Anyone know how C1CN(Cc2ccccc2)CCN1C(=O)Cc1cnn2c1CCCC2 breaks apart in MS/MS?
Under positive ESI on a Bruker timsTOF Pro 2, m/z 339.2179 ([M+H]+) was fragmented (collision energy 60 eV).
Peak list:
Low (up to 5%) | 163.088, 109.089, 108.082, 225.139
Mid (5 to 30%) | 183.093
High (over 30%) | 135.092, 91.055, 107.061
